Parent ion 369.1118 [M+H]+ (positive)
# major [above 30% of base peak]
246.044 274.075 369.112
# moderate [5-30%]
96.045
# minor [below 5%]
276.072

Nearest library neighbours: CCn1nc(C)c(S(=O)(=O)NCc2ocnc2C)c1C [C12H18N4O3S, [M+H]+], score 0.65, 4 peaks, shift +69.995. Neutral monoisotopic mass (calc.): 368.1040. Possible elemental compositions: C12H16F4N6OS (+0.8 ppm), C19H17ClN4O2 (+1.4 ppm), C9H14F6N6O3 (+3.7 ppm), C12H22ClN4O5P (+7.8 ppm), C11H18F2N6O4S (-9.0 ppm); 138 CHNOPSFCl formulas within 10 ppm. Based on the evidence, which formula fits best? C19H17ClN4O2. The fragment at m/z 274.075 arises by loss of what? C5H5NO. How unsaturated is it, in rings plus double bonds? 13. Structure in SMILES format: CCN(C(=O)C1CC(=O)N(c2ccc(C#N)c(Cl)c2)C1)c1ccncc1. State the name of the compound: 1-(3-chloro-4-cyanophenyl)-N-ethyl-5-oxo-N-(pyridin-4-yl)pyrrolidine-3-carboxamide. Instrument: Bruker timsTOF Pro 2. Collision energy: 20 eV. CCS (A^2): 197.4.
